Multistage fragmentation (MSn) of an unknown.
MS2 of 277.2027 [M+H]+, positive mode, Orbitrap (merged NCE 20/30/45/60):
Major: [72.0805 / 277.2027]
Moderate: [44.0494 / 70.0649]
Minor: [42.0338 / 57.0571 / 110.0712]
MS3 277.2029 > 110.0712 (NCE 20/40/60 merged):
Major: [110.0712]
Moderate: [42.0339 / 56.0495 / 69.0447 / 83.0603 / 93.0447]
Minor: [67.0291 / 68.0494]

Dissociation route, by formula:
C15H25N4O+ -(C10H17NO)-> C5H8N3+
Q: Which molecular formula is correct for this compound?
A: C15H24N4O
Q: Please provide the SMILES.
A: CN(C)CCn1ccc(NC(=O)C2CC23CCCC3)n1
Q: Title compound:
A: N-{1-[2-(dimethylamino)ethyl]-1H-pyrazol-3-yl}spiro[2.4]heptane-1-carboxamide
